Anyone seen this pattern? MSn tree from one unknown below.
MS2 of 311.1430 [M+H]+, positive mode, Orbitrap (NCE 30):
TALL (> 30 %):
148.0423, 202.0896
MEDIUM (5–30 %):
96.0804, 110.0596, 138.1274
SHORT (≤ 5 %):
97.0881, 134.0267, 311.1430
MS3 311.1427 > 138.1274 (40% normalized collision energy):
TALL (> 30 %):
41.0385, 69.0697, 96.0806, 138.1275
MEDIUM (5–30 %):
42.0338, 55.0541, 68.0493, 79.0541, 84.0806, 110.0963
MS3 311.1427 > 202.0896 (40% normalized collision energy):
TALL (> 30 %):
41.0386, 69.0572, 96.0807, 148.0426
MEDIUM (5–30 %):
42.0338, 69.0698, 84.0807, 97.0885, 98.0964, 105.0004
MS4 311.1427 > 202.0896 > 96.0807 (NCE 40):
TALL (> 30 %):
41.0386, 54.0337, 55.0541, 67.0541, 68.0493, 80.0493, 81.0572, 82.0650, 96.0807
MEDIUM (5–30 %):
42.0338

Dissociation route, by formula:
C15H23N2O3S+ -(C6H7NO3S)-> C9H16N+
C15H23N2O3S+ -(C6H7NO)-> C9H16NO2S+ -(C3H6O2S)-> C6H10N+
Identify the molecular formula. C15H22N2O3S. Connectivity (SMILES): Cc1cccc(OCC2CCCN(S(=O)(=O)C3CC3)C2)n1.
